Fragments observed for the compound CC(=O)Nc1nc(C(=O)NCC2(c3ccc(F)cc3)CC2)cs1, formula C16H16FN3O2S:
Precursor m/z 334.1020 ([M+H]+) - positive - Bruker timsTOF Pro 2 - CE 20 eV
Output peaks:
mz, abundance
109.045, 5
121.045, 6
149.077, 41
169.007, 100
186.034, 54
187.017, 4
334.103, 8
CCS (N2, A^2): 178.4
